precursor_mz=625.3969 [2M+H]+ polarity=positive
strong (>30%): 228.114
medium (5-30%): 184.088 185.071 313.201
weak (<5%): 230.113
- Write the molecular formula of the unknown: C18H24N4O
- Major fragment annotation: 313.201 C18H25N4O+, 228.114 C13H14N3O+, 185.071 C11H9N2O+, 184.088 C11H10N3+
- 2D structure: c1cccc(Cc2cc(C(=O)N3CCN(C)CC3(C)C)[nH]n2)c1
- Instrument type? Bruker timsTOF Pro 2
- CE: 60 eV
- CCS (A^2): 254.2
